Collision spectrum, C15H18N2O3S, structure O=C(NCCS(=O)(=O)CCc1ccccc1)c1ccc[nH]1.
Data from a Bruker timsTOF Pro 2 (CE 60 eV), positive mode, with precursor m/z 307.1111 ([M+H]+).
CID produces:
>30% at m/z 94.0289 [C5H4NO+]	105.0704 [C8H9+].
5-30% at m/z 66.0342 [C4H4N+]	77.0392 [C6H5+]	79.0547 [C6H7+]	103.0547 [C8H7+].
<5% at m/z 68.0502 [C4H6N+].
Ion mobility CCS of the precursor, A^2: 169.4
